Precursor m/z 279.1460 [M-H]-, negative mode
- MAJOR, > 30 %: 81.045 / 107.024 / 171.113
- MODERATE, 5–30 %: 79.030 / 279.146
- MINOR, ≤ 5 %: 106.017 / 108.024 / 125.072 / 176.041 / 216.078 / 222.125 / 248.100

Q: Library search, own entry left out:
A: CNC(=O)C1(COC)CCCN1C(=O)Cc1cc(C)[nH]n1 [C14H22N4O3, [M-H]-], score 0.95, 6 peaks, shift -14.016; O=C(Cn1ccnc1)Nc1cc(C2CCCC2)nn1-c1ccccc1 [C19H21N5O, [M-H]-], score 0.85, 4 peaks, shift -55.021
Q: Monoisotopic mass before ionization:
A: 280.1535
Q: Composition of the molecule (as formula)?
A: C13H20N4O3
Q: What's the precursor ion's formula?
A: C13H19N4O3-
Q: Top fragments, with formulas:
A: 171.113 C8H15N2O2-; 107.024 C5H3N2O-; 81.045 C4H5N2-; 79.030 C4H3N2-
Q: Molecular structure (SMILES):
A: CNC(=O)C1(COC)CCCN1C(=O)Cc1ccn[nH]1
Q: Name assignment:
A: 2-(methoxymethyl)-N-methyl-1-[2-(1H-pyrazol-5-yl)acetyl]pyrrolidine-2-carboxamide
Q: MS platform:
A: Bruker timsTOF Pro 2
Q: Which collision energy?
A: 20/40/60 eV combined
Q: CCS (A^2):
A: 182.8
